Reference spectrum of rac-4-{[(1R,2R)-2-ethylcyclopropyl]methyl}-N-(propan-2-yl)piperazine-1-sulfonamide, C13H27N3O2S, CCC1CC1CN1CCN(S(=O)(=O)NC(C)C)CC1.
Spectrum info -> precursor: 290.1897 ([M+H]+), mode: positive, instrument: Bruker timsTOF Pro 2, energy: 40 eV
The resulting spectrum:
m/z,RA
83.0860,30
84.0697,3
85.0762,14
87.0919,100
99.0924,10
127.1237,4
149.0390,24
169.1700,21
